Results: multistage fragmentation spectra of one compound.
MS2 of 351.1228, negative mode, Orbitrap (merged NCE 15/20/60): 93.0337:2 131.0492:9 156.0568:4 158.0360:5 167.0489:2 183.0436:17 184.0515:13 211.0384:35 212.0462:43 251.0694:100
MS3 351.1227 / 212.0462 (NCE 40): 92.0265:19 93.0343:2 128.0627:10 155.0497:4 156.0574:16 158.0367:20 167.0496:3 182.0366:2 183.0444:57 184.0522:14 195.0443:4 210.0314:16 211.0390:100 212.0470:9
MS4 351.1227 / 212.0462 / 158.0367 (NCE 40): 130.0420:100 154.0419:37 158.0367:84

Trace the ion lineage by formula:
C21H19O5-, minus C8H11O2 gives C13H8O3-, minus C3H2O gives C10H6O2-
adduct: [M-H]-
formula: C21H20O5
smiles: C#CCOc1ccc(C(=O)c2ccc(OCCCCC(=O)O)cc2)cc1
